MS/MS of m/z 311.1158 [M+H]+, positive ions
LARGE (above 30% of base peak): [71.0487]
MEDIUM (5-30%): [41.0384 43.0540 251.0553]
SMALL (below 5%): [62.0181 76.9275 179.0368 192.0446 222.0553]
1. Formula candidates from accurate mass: C15H19ClN2O3 (+0.3 ppm), C8H18F4N4O2S (-0.4 ppm), C10H16F2N4O5 (-1.1 ppm); 22 CHNOPSFCl formulas within 5 ppm
2. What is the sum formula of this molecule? C15H19ClN2O3
3. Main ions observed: 71.0487 C4H7O+; 43.0540 C3H7+; 41.0384 C3H5+
4. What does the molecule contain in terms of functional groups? amide; aniline nitrogen; benzene ring; morpholine; aryl chloride
5. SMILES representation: C1CN(c2cc(Cl)ccc2NC(=O)C2CCCO2)CCO1
6. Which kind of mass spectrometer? Orbitrap ID-X
7. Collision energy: 60% (normalized)
